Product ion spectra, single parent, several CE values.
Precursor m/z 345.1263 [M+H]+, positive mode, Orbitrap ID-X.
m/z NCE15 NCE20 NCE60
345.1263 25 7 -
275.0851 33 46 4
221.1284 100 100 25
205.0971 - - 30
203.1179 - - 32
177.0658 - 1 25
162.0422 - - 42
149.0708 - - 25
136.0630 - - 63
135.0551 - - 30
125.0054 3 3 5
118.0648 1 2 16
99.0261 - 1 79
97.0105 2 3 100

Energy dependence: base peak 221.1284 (C12H17N2O2+) at low CE -> 97.0105 (C5H5S+) at high CE.
- Main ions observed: 275.0851 C14H15N2O2S+, 221.1284 C12H17N2O2+, 205.0971 C11H13N2O2+, 203.1179 C12H15N2O+, 177.0658 C9H9N2O2+, 162.0422 C8H6N2O2+, 149.0708 C8H9N2O+, 136.0630 C7H8N2O+
- Elemental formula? C18H20N2O3S
- 2D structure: CN1C(=O)C(C)(C)COc2ccc(NC(=O)Cc3cccs3)cc21
